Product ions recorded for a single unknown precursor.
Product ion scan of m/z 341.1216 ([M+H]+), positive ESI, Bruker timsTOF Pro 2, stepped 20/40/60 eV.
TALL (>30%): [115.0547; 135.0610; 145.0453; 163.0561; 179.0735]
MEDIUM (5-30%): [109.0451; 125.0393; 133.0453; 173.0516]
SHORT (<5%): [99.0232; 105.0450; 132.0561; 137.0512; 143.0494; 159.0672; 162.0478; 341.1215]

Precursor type [M+H]+; M(neutral) = 341.1216 - 1.0073 = 340.1143 Da.
Formula: C18H14F2N4O, +2.2 ppm, RDBE 13 (one of 77 candidates at 10 ppm).
Product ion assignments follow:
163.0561 C10H8FO+, loss of C8H7FN4
145.0453 C10H6F+, loss of C8H9FN4O
133.0453 C9H6F+, loss of C9H9FN4O
115.0547 C9H7+, loss of C9H8F2N4O
109.0451 C7H6F+, loss of C11H9FN4O; fluorobenzyl
Which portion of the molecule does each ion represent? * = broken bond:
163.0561 *C(=O)C1CC1c1ccc(F)cc1
133.0453 *C1CC1c1ccc(F)cc1
115.0547 *c1ccc(C2CC2*)cc1
109.0451 *C(*)c1ccc(F)cc1
Hence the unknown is O=C(Nc1cccc(F)c1-c1nc[nH]n1)C1CC1c1ccc(F)cc1, corresponding to C18H14F2N4O.
